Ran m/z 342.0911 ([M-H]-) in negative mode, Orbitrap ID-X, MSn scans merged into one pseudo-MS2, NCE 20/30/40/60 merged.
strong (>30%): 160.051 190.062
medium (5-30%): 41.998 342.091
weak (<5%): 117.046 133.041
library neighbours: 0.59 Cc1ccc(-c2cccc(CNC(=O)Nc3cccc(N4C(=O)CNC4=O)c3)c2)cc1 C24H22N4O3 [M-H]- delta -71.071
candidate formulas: C16H19ClFNO4 (-0.8 ppm), C17H17N3O3S (-2.0 ppm), C19H18ClNO3 (+2.5 ppm), C17H14FN3O4 (+4.5 ppm), C14H19Cl2N5O (+5.0 ppm); 43 CHNOPSFCl formulas within 5 ppm
formula: C17H17N3O3S
diagnostic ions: 41.998 = cyanate
smiles: Cc1ccc(CCc2nc(-c3cc4c([nH]c3=O)CCOC4)no2)s1
